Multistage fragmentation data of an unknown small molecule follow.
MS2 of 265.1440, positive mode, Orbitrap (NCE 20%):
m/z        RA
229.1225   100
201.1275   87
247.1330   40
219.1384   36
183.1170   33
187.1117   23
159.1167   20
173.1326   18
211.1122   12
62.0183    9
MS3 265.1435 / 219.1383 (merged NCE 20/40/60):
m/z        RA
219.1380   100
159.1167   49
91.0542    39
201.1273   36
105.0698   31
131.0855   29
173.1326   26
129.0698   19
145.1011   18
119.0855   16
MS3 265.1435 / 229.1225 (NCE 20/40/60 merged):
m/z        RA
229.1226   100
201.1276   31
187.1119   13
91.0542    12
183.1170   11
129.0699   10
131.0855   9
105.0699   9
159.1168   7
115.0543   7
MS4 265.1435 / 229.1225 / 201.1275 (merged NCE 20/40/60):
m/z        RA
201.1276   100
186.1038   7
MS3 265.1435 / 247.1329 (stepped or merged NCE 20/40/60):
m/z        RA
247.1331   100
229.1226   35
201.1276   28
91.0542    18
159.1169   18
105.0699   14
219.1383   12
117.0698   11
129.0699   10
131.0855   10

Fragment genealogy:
C15H21O4+, minus CH2O2 gives C14H19O2+
C15H21O4+, minus H4O2 gives C15H17O2+, minus CO gives C14H17O+
C15H21O4+, minus H2O gives C15H19O3+
Adduct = [M+H-H2O]+
Formula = C15H22O5
Smiles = C=C1C(=O)OC2C1CCC(C)C(CCC(=O)O)C2(C)O
